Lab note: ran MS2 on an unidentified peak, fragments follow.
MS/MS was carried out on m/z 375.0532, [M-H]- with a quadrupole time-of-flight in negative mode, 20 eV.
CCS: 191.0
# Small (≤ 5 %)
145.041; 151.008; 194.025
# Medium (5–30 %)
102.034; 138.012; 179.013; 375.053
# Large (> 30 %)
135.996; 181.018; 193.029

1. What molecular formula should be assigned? C16H14Cl2N6O
2. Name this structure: 2-[5-(4-chlorophenyl)-2H-1,2,3,4-tetrazol-2-yl]-N-[(1S)-1-(5-chloropyridin-2-yl)ethyl]acetamide
3. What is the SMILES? c1cc(C(C)NC(=O)Cn2nnc(-c3ccc(Cl)cc3)n2)ncc1Cl
